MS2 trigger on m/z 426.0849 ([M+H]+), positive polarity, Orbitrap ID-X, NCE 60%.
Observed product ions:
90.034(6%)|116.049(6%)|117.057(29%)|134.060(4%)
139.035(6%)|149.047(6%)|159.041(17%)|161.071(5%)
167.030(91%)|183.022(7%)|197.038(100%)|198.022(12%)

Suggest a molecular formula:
C17H14F3N5O3S
rdbe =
12
Any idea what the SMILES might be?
Cn1nnnc1-c1cccc(S(=O)(=O)NC(=O)Cc2ccc(C(F)(F)F)cc2)c1
